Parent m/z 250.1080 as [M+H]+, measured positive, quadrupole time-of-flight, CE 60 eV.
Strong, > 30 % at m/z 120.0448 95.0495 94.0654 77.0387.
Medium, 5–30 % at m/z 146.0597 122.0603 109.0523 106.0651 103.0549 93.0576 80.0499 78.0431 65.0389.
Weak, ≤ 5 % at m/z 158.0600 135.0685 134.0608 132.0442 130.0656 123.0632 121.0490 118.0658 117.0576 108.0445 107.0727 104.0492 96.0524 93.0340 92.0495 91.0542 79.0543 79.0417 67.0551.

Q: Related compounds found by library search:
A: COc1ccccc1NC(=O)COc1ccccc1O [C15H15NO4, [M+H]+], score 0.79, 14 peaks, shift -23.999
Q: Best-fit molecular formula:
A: C13H15NO4
Q: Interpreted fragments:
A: 122.0603 C7H8NO+, 120.0448 C7H6NO+, 95.0495 C6H7O+, 94.0654 C6H8N+, 77.0387 C6H5+
Q: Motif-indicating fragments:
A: 77.0387 = phenyl
Q: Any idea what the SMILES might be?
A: c1ccc(N2CC(C(=O)O)CC2=O)c(OCC)c1
